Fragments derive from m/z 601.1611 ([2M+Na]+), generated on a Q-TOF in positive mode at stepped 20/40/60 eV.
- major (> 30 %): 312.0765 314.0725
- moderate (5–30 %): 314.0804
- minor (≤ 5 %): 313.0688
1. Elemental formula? C16H16ClNO2
